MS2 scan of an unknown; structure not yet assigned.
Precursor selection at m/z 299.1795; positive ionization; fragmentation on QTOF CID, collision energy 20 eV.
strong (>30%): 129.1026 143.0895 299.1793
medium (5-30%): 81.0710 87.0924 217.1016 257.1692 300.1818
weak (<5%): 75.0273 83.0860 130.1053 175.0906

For [M+H]+ the neutral molecule weighs 299.1795 - 1.0073 = 298.1722.
Exam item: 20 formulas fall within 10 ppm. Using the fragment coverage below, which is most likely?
C12H27FN2O3S -1.4 ppm, 74%
C15H26N2O2S +2.4 ppm, 84%
C8H23FN8OS +7.6 ppm, 79%
Of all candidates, C15H26N2O2S explains the product ions best (+2.4 ppm, RDBE 4).
Explaining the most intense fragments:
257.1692 C13H25N2OS+, loss of ketene (C2H2O)
217.1016 C9H17N2O2S+, loss of C6H10
175.0906 C7H15N2OS+, loss of C8H12O
143.0895 C8H15S+, loss of C7H12N2O2
129.1026 C6H13N2O+, loss of C9H14OS
87.0924 C4H11N2+, loss of C11H16O2S
81.0710 C6H9+, loss of C9H18N2O2S
Fragment-to-structure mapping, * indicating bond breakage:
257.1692 *N1CCN(C(=O)C(C)SCC2CCCC2)CC1
217.1016 *SC(C)C(=O)N1CCN(C(C)=O)CC1
175.0906 *SC(C)C(=O)N1CCN(*)CC1
143.0895 *C(C)SCC1CCCC1
So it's CC(=O)N1CCN(C(=O)C(C)SCC2CCCC2)CC1, which fits C15H26N2O2S.
